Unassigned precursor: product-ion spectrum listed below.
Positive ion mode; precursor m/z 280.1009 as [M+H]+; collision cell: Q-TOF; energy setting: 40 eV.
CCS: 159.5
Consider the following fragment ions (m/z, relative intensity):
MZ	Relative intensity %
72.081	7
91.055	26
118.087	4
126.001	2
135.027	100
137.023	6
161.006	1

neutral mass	279.0929
precursor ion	C14H18NO3S+
fragments	137.023 C7H5O3+, 135.027 C8H7S+, 118.087 C5H12NO2+, 91.055 C7H7+, 72.081 C4H10N+
diagnostic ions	91.055 = benzyl/tropylium
formula	C14H17NO3S
rdbe	7
groups	carboxylic acid; amide; thioether; benzene ring
smiles	CCCN(CC(=O)O)C(=O)C1CSc2ccccc21
